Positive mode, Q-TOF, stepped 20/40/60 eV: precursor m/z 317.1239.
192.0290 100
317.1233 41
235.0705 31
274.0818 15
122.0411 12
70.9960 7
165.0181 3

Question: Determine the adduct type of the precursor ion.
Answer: [M+H]+
Question: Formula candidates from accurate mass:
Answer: C12H20ClF3N2O2 (+0.3 ppm), C16H17FN4S (+2.6 ppm), C15H21FO4S (+6.8 ppm); 50 CHNOPSFCl formulas within 10 ppm
Question: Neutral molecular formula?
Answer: C16H17FN4S
Question: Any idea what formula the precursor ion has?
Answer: C16H18FN4S+
Question: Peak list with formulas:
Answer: 235.0705 C12H12FN2S+, 192.0290 C10H7FNS+
Question: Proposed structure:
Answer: Cc1cnn(CCNCc2csc(-c3ccc(F)cc3)n2)c1
